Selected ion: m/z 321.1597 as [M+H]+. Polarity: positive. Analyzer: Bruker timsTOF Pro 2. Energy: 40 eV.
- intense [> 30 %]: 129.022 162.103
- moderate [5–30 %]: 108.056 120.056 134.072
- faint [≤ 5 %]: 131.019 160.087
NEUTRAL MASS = 320.1516
PRECURSOR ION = C15H22ClN6+
FORMULA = C15H21ClN6
RDBE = 8
SMILES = CN(Cc1c(Cl)cnn1C)C1CCCN(c2cccnn2)C1
